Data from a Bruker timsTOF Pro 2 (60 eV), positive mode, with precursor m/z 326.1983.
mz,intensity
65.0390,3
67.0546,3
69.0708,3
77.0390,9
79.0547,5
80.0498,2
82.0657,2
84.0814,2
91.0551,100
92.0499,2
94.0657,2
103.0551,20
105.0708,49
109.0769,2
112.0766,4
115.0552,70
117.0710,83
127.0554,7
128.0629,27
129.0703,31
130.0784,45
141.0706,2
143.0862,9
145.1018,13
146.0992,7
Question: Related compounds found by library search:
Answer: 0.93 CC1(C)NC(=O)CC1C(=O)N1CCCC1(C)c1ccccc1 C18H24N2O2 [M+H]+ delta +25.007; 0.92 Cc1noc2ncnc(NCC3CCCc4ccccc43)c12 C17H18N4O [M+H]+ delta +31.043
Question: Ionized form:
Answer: [M+H]+
Question: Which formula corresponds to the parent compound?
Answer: C18H23N5O
Question: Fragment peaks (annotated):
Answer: 117.0710 C9H9+, 115.0552 C9H7+, 91.0551 C7H7+
Question: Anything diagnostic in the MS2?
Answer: 77.0390 = phenyl
Question: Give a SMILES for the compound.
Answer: CC1(c2ccccc2)CCCN1C(=O)C1CCc2nnnn2CC1
